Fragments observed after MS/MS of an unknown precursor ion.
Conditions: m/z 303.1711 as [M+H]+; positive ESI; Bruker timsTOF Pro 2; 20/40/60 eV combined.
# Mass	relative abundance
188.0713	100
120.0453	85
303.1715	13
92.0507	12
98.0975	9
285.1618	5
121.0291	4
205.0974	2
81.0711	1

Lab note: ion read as [M+H]+, so M = 303.1711 - 1.0073 = 302.1638 Da.
Against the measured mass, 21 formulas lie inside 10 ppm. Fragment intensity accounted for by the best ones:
C10H22N8OS +0.3 ppm, 99%
C12H25F3N2OS -0.5 ppm, 58%
C17H22N2O3 +2.6 ppm, 100%
C12H23ClN6O +5.4 ppm, 61%
C10H19FN8O2 +7.7 ppm, 100%
Fragment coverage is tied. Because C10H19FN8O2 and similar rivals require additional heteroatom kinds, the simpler C17H22N2O3 is chosen (+2.6 ppm; RDBE 8).
The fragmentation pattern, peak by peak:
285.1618 C17H21N2O2+, loss of water (H2O)
188.0713 C11H10NO2+, loss of C6H13NO
120.0453 C7H6NO+, loss of C10H17NO2
98.0975 C6H12N+, loss of C11H11NO3
92.0507 C6H6N+, loss of C11H17NO3
The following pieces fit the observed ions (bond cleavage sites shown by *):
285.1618 *C1CCCCC1NC(=O)c1ccc(NC(=O)C2CC2)cc1
188.0713 *C(=O)c1ccc(NC(=O)C2CC2)cc1
98.0975 *NC1CCCCC1*
92.0507 *Nc1ccc(*)cc1
The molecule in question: 4-cyclopropaneamido-N-[(1S,2S)-2-hydroxycyclohexyl]benzamide (C17H22N2O3), SMILES O=C(NC1CCCCC1O)c1ccc(NC(=O)C2CC2)cc1.
